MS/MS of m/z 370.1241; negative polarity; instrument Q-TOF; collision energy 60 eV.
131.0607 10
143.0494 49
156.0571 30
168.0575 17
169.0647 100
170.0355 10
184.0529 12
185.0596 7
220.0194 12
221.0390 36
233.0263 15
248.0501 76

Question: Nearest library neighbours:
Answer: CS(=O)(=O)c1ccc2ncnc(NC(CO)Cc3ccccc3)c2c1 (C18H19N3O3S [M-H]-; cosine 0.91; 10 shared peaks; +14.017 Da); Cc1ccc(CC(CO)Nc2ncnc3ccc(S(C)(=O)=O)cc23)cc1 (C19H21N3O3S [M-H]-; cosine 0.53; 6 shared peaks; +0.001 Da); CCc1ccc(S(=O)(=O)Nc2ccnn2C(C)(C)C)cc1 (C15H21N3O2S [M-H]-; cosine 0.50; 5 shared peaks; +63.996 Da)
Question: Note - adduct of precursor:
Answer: [M-H]-
Question: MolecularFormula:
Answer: C19H21N3O3S
Question: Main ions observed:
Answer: 248.0501 C11H10N3O2S-, 221.0390 C10H9N2O2S-, 156.0571 C9H6N3-
Question: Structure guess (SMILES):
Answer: Cc1ccccc1CC(CO)Nc1ncnc2ccc(S(C)(=O)=O)cc12
